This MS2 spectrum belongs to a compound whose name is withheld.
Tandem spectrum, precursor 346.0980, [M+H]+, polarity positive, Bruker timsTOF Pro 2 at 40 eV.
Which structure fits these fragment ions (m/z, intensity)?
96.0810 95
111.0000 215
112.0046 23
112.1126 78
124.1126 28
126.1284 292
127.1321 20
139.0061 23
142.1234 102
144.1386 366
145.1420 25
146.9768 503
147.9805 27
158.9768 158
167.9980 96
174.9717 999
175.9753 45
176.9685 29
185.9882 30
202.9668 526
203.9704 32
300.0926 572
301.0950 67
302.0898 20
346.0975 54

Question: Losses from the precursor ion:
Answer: CH2O2 (formic acid (or H2O + CO)) to 300.0926
Question: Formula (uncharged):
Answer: C16H21Cl2NO3
Question: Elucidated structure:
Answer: c1cc(C(C(=O)O)N2CCC(CO)(CCC)C2)cc(Cl)c1Cl
